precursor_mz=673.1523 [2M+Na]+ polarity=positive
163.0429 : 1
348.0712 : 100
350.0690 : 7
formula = C15H19NO3S2
name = 4-{[(3-methoxyphenyl)methanesulfonyl]methyl}-2-(propan-2-yl)-1,3-thiazole
smiles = COc1cccc(CS(=O)(=O)Cc2csc(C(C)C)n2)c1
instrument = Bruker timsTOF Pro 2
collision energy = 20/40/60 eV combined
ccs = 242.6
